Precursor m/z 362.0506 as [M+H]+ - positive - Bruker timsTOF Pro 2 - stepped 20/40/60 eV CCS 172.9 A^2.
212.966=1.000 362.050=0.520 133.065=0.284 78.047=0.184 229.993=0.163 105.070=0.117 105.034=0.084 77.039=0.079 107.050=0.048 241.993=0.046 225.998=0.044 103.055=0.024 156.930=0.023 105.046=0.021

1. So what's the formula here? C16H16BrN3O2
2. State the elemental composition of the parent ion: C16H17BrN3O2+
3. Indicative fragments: 77.039 = phenyl
4. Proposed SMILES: c12ccccc1CC(CNC(=O)c1[nH]nc(C3CC3)c1Br)O2
